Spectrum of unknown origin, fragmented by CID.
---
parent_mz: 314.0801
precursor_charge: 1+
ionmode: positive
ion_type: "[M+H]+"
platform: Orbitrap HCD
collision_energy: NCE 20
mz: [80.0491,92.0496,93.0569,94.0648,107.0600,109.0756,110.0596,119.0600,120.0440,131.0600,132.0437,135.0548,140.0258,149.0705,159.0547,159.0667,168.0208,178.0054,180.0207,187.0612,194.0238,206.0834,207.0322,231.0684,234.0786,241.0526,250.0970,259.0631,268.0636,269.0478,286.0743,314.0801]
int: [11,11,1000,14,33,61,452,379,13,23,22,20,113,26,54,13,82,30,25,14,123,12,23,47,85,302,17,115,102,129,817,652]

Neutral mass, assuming [M+H]+: 314.0801 - 1.0073 = 313.0728 Da.
Candidates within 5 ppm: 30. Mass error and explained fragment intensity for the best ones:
C15H12ClN5O -0.7 ppm, 100%
C10H9F2N7O3 -2.1 ppm, 100%
C11H13FN5O3P -3.8 ppm, 100%
C12H13ClFN5O2 -4.3 ppm, 100%
The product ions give C15H12ClN5O and C10H9F2N7O3 the same support; formula: C15H12ClN5O (-0.7 ppm, RDBE 12).
Top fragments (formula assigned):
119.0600 C7H7N2+, loss of C8H6ClN3O
109.0756 C6H9N2+, loss of C9H4ClN3O
107.0600 C6H7N2+, loss of C9H6ClN3O
93.0569 C6H7N+, loss of C9H6ClN4O
Structural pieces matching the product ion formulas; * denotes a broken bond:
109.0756 *NCc1ccccn1
107.0600 *NCc1ccccn1
93.0569 *Cc1ccccn1
Candidate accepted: N(Cc1ccccn1)C(=O)c1cn(-c2cccc(Cl)c2)nn1, C15H12ClN5O.
